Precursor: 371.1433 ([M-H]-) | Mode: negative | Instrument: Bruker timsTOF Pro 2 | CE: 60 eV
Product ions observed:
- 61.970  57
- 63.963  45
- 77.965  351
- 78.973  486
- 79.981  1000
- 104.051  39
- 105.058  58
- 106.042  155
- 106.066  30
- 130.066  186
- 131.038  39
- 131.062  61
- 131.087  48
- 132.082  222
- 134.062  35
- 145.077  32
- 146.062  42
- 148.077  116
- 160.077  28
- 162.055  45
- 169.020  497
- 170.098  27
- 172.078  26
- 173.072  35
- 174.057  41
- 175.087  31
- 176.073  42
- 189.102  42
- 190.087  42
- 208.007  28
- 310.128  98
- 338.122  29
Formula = C20H24N2O3S
Smiles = Cc1ccc(C2CC(C)N(C(=O)c3cc(C)ccc3S(N)(=O)=O)C2)cc1
